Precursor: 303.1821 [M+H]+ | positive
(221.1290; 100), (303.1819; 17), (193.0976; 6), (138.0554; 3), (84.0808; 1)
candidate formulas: C16H22N4O2 (+1.8 ppm), C13H26ClF3N2 (+3.8 ppm), C15H27ClN2O2 (-4.2 ppm), C13H26N4O2S (-9.3 ppm); 16 CHNOPSFCl formulas within 10 ppm
formula: C16H22N4O2
smiles: n1cc(C)cn1CC1CCCN1C(=O)c1c(CC)noc1C
name: 3-ethyl-5-methyl-4-{2-[(4-methyl-1H-pyrazol-1-yl)methyl]pyrrolidine-1-carbonyl}-1,2-oxazole
instrument: Bruker timsTOF Pro 2
collision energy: 20 eV
ccs: 173.4
